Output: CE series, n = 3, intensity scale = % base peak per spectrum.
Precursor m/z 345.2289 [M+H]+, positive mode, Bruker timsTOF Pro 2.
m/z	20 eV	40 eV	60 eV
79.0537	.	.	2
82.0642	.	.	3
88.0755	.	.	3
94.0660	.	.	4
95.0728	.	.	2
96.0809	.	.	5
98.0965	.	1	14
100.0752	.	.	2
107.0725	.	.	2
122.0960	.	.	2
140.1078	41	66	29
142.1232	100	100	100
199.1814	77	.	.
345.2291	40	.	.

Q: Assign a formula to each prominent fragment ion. 199.1814 C11H23N2O+, 142.1232 C8H16NO+, 140.1078 C8H14NO+, 98.0965 C6H12N+
Molecular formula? C19H28N4O2
Enter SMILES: CC(c1nnc(-c2ccccc2)o1)N(C)CC1CCN(CCO)CC1
Title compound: 2-[4-({methyl[1-(5-phenyl-1,3,4-oxadiazol-2-yl)ethyl]amino}methyl)piperidin-1-yl]ethan-1-ol
